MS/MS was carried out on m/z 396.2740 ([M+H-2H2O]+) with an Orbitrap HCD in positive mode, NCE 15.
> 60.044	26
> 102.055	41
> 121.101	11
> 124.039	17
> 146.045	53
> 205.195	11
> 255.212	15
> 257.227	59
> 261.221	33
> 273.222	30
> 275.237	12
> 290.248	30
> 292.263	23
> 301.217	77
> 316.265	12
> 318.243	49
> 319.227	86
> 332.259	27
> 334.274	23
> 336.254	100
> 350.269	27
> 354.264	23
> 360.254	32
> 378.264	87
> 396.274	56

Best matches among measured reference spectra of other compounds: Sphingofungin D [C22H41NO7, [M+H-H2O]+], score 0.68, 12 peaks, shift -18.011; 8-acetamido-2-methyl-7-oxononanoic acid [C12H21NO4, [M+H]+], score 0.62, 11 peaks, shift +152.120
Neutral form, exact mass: 431.2883
Write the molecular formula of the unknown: C22H41NO7
Fragment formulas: 378.264 C22H36NO4+, 336.254 C20H34NO3+, 319.227 C20H31O3+, 318.243 C20H32NO2+, 301.217 C20H29O2+, 261.221 C18H29O+, 146.045 C5H8NO4+, 102.055 C4H8NO2+
In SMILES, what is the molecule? CCCCCCC(O)CCCCCCC=CC(O)C(OC(C)=O)C(O)C(N)C(=O)O
Library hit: Fumifungin
